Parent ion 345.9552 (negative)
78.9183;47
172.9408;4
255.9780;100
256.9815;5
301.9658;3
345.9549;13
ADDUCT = [M-H]-
FORMULA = C12H11BrFNO3S
DIAGNOSTIC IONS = 78.9183 = bromide
GROUPS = carboxylic acid; amide; thioether; benzene ring; aryl fluoride; aryl bromide
SMILES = O=C(NC1(C(=O)O)CCSC1)c1cc(F)ccc1Br
NAME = 3-(2-bromo-5-fluorobenzamido)thiolane-3-carboxylic acid
INSTRUMENT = Bruker timsTOF Pro 2
COLLISION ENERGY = stepped 20/40/60 eV
CCS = 166.4
